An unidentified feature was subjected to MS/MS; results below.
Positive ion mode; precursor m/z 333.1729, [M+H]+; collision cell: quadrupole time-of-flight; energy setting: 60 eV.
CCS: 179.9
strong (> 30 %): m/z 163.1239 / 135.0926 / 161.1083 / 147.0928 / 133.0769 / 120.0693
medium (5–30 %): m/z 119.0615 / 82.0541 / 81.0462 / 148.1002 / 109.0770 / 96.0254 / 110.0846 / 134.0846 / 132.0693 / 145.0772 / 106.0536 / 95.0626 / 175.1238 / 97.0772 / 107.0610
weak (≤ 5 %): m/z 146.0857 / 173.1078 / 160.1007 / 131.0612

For [M+H]+ the neutral molecule weighs 333.1729 - 1.0073 = 332.1656.
Accurate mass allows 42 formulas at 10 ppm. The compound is C17H21FN4O2 (+2.3 ppm, 9 rings plus double bonds).
Consistent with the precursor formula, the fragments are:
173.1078 C11H13N2+, loss of C6H9FN2O2
110.0846 C6H10N2+, loss of C11H12FN2O2
97.0772 C5H9N2+, loss of C12H13FN2O2
96.0254 C5H3FN+, loss of C12H19N3O2
82.0541 C4H6N2+, loss of C13H16FN2O2
Answer: C17H21FN4O2, CCn1ccnc1C(NC(=O)c1ccc(F)cn1)C1CCOCC1
